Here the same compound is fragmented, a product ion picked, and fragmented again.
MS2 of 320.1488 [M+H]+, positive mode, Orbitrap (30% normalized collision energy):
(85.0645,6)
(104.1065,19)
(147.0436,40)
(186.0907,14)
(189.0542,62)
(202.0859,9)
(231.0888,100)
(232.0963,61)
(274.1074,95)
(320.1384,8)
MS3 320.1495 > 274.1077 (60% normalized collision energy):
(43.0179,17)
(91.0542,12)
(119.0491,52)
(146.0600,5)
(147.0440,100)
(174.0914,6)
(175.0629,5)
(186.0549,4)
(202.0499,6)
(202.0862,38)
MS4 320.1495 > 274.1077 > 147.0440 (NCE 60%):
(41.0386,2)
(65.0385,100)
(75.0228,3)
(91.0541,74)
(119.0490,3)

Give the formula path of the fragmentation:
C17H22NO5+ -(C2H6O)-> C15H16NO4+ -(C6H9NO2)-> C9H7O2+
1. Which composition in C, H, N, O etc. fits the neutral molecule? C17H21NO5
2. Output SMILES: CCOCCCN1C(=O)C(O)=C(C(C)=O)C1c1ccc(O)cc1
